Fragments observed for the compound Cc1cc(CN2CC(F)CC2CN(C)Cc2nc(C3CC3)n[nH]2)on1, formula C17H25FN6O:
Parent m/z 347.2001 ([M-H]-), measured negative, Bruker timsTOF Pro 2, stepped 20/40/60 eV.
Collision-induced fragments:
No. mass height
1 94.0297 0.02
2 121.0645 0.64
3 123.0920 0.03
4 149.0825 0.03
5 151.0991 0.47
6 165.1051 0.08
7 206.1300 0.02
8 232.1573 0.20
9 244.1568 0.02
10 252.1639 0.44
11 286.1688 0.21
12 327.1947 0.11
13 347.2012 1.00
CCS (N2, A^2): 182.1
